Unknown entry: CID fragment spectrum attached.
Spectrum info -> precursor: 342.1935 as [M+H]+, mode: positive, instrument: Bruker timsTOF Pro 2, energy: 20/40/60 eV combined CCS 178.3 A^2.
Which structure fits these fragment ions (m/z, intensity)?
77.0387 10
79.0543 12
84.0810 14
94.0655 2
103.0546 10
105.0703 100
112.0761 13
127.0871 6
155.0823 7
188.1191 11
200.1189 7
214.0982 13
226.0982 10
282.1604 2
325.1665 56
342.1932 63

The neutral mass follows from [M+H]+ as 342.1935 - 1.0073 = 341.1862 Da.
Formula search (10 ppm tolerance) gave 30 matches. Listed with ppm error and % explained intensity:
C15H24FN5O3 -0.3 ppm, 89%
C16H28N3O3P -1.8 ppm, 88%
C18H23N5O2 +3.1 ppm, 100%
C13H24ClN9 +5.6 ppm, 90%
C17H27NO6 +7.0 ppm, 83%
Flag: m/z 282.1604 has no C13H24ClN9-derived formula; C18H23N5O2 gives C17H20N3O+.
Given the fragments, C18H23N5O2 is the most plausible formula (+3.1 ppm; RDBE 10).
Subformula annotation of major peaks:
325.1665 C18H21N4O2+, loss of ammonia (H3N)
214.0982 C12H12N3O+, loss of C6H12N2O
112.0761 C6H10NO+, loss of C12H14N4O
105.0703 C8H9+, loss of C10H15N5O2
84.0810 C5H10N+, loss of C13H14N4O2; tetrahydropyridinium (piperidine type)
Likely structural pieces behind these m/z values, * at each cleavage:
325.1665 *C(=O)N1CCCC(C(=O)Nc2ccnn2CCc2ccccc2)C1
214.0982 *C(=O)Nc1ccnn1CCc1ccccc1
105.0703 *CCc1ccccc1
84.0810 *C1CCCN(*)C1
With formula C18H23N5O2, the structure that explains the spectrum is NC(=O)N1CCCC(C(=O)Nc2ccnn2CCc2ccccc2)C1.
